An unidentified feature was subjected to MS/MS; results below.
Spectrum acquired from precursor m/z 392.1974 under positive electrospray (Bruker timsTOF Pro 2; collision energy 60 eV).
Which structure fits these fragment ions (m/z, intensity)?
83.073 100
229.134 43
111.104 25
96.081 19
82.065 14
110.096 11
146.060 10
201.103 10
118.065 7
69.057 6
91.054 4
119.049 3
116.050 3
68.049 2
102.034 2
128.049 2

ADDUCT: [M+H]+
FORMULA: C23H25N3O3
GROUPS: amide, tertiary amine, nitrile, benzene ring, piperidine
SMILES: N#Cc1cccc(OCCN2CCCCC2C(=O)Nc2ccc3c(c2)CCO3)c1
